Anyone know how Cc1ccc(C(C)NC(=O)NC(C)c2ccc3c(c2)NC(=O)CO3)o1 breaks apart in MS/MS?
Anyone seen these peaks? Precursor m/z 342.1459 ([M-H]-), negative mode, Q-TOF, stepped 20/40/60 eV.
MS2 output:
mass = [342.146, 146.061, 191.083, 174.056, 163.088, 144.046, 124.077, 119.050]
intensity = [100, 38, 33, 24, 22, 15, 7, 5]
ion = ["C18H20N3O4-", "C9H8NO-", "C10H11N2O2-", "C10H8NO2-", "C9H11N2O-", "C9H6NO-", "C7H10NO-", "C8H7O-"]
CCS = 181.1
